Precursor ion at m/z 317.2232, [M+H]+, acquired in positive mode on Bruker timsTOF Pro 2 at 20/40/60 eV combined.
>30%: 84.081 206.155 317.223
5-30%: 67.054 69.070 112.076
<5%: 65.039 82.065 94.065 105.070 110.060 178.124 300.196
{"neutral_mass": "316.2151", "precursor_ion": "C19H29N2O2+", "formula": "C19H28N2O2", "groups": "amide; primary amine; benzene ring; piperidine", "smiles": "Cc1cccc(C)c1OC1CCN(C(=O)C2CCC(N)C2)CC1", "name": "3-[4-(2,6-dimethylphenoxy)piperidine-1-carbonyl]cyclopentan-1-amine"}
